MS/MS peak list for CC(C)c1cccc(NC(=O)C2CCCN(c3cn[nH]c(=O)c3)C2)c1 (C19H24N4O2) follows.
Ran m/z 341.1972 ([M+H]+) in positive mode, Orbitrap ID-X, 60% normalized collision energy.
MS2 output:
intense (>30%): 178.0974 [C9H12N3O+]
moderate (5-30%): 150.0661 [C7H8N3O+] 138.0660 [C6H8N3O+] 124.0504 [C5H6N3O+] 55.0542 [C4H7+]
faint (<5%): 206.0924 [C10H12N3O2+] 149.0834 [C9H11NO+] 136.0504 [C6H6N3O+] 122.0347 [C5H4N3O+] 120.0442 [C7H6NO+] 94.0650 [C6H8N+] 67.0541 [C5H7+]
